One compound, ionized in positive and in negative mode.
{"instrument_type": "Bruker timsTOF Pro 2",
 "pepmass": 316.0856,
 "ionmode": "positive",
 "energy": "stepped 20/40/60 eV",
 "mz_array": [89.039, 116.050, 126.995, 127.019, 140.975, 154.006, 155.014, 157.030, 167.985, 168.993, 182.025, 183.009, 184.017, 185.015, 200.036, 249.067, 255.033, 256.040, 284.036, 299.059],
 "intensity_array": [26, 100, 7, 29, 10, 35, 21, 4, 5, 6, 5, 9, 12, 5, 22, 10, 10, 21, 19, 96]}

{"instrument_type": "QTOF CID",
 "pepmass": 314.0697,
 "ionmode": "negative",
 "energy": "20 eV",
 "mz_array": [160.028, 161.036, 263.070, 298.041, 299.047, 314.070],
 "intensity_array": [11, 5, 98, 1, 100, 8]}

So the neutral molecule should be 315.0783 from 316.0856 as [M+H]+; 315.0770 from 314.0697 as [M-H]-.
Which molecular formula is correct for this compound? C16H14ClN3O2. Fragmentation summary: from the [M+H]+ precursor, 299.059 C16H12ClN2O2+, 200.036 C8H9ClN2O2+, 154.006 C7H5ClNO+, 116.050 C8H6N+, 89.039 C7H5+. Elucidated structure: COc1c(NCc2cccc(C#N)c2)cc(Cl)cc1C(N)=O. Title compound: 5-chloro-3-{[(3-cyanophenyl)methyl]amino}-2-methoxybenzamide.
